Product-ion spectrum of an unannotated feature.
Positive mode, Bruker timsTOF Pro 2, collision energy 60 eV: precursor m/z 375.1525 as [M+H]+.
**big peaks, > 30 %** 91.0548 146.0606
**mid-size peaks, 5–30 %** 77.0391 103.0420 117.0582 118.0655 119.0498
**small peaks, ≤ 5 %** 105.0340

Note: [M+H]+ assumed; M = 375.1525 - 1.0073 = 374.1452 Da.
Mass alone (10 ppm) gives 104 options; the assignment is C20H20F2N2O3, error +2.7 ppm, RDBE 11.
Taking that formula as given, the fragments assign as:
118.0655 C8H8N+, loss of C12H13F2NO3
105.0340 C7H5O+, loss of C13H16F2N2O2
103.0420 C7H5N+, loss of C13H16F2NO3
77.0391 C6H5+, loss of C14H16F2N2O3; phenyl
On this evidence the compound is 5-({2-[3-(difluoromethoxy)phenyl]morpholin-4-yl}methyl)-2-methoxybenzonitrile (C20H20F2N2O3), SMILES COc1ccc(CN2CCOC(c3cccc(OC(F)F)c3)C2)cc1C#N.
